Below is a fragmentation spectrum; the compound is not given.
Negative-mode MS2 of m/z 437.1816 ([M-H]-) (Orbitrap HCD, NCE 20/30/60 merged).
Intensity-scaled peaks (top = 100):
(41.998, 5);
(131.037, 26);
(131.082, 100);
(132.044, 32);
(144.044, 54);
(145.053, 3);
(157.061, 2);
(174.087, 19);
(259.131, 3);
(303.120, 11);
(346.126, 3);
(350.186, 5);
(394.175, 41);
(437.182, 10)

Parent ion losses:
CHNO (isocyanic acid) to 394.175
What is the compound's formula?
C23H26N4O5
Functional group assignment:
carboxylic acid; amide; urea; benzene ring; indole
Molecular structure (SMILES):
NC(=O)NCCCC(NC(=O)Cn1ccc2ccc(OCc3ccccc3)cc21)C(=O)O
Proposed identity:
EiM08-12174
